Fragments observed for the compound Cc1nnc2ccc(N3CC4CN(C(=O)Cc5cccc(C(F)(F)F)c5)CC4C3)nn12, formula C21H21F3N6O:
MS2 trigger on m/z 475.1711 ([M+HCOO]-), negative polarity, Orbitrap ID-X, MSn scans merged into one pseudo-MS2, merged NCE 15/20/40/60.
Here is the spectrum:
|peak_mz|height (%)|annotation|
|---|---|---|
|44.9976|100||
|133.0518|13|C6H5N4-|
|148.0626|3|C6H6N5-|
|159.0424|17||
|176.0515|2|C10H7FNO-|
|185.0217|30||
|188.0940|7|C9H10N5-|
|429.1658|43|C21H20F3N6O-|
